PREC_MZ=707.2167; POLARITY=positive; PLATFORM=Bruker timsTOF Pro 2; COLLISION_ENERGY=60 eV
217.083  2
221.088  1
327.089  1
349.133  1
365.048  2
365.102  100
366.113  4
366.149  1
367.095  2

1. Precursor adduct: [2M+Na]+
2. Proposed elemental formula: C17H15FN4O3
